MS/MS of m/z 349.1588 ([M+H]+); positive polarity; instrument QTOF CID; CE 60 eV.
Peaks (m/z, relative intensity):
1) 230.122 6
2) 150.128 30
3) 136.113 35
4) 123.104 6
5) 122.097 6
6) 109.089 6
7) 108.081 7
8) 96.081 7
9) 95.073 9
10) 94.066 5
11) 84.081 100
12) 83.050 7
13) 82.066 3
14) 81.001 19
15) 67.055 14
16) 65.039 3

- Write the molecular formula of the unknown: C18H24N2O3S
- What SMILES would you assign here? CS(=O)(=O)CC1(CN2CCCCC2c2nc3ccccc3o2)CC1
